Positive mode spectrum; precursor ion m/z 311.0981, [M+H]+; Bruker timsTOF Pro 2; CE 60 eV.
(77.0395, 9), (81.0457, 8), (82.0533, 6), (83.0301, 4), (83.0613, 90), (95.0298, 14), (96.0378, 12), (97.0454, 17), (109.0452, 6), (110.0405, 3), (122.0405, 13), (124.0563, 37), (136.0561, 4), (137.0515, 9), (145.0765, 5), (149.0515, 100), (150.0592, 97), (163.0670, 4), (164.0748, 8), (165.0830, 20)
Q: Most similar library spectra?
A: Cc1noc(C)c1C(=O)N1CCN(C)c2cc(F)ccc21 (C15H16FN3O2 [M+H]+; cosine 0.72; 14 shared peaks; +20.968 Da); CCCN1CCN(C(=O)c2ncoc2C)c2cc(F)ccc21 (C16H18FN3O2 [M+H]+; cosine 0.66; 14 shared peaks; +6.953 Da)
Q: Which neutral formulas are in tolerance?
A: C8H10F4N8O (-1.8 ppm), C13H15FN4O2S (+2.7 ppm), C9H19Cl2F3N4 (-9.9 ppm); 60 CHNOPSFCl formulas within 10 ppm
Q: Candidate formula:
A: C13H15FN4O2S
Q: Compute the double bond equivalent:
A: 8
Q: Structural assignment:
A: CN1CCN(S(=O)(=O)c2cn(C)cn2)c2cc(F)ccc21
